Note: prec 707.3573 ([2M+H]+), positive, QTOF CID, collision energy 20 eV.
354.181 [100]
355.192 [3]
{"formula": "C20H23N3O3"}
